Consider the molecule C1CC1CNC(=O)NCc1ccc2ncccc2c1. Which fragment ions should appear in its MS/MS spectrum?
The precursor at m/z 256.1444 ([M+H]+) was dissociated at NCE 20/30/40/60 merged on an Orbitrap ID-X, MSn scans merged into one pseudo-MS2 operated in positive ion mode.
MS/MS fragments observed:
m/z 185.071 <100>(C11H9N2O+)  143.073 <70>(C10H9N+)  256.145 <37>(C15H18N3O+)  142.065 <18>(C10H8N+)  115.054 <10>  141.057 <5>(C10H7N+)  159.092 <5>(C10H11N2+)  117.057 <2>  56.013 <2>(C2H2NO+)  129.057 <2>(C9H7N+).
